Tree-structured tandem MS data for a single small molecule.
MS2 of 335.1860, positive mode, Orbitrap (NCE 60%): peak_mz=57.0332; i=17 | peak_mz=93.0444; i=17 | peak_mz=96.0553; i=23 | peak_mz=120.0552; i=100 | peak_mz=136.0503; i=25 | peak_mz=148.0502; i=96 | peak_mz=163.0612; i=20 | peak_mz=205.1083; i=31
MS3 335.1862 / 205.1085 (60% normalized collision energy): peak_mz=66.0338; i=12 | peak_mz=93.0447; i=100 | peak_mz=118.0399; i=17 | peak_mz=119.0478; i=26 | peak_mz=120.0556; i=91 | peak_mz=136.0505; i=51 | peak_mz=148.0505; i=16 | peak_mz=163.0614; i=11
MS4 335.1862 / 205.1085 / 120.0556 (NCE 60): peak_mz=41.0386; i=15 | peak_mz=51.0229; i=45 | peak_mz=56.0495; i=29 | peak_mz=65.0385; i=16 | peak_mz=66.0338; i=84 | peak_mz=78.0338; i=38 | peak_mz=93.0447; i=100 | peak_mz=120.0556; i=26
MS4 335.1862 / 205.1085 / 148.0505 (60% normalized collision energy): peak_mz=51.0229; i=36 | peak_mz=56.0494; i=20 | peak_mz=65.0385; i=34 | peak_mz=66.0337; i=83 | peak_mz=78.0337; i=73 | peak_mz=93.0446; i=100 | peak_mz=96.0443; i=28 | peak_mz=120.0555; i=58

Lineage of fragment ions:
C20H23N4O+, minus C10H10 gives C10H13N4O+, minus C4H7NO gives C6H6N3+
C20H23N4O+, minus C10H10 gives C10H13N4O+, minus C3H7N gives C7H6N3O+
{"adduct": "[M+H]+", "formula": "C20H22N4O", "smiles": "c1ccc2c(c1)CC(N(CCC)C(=O)c1ccc3nncn3c1)CC2"}
